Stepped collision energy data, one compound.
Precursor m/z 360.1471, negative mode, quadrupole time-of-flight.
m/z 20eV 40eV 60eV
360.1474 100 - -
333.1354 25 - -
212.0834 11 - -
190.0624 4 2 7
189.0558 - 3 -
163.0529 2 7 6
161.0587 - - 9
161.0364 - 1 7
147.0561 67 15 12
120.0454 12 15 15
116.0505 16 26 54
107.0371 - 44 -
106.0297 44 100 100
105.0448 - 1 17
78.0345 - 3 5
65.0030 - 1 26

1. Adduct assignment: [M-H]-
2. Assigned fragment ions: 212.0834 C12H10N3O-; 147.0561 C8H7N2O-; 105.0448 C6H5N2-
3. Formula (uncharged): C20H19N5O2
4. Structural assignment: Cc1cc(C(=O)NCCc2ccn(-c3ccccc3)n2)c2c(C)noc2n1
5. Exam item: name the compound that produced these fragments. 3,6-dimethyl-N-[2-(1-phenyl-1H-pyrazol-3-yl)ethyl]-[1,2]oxazolo[5,4-b]pyridine-4-carboxamide
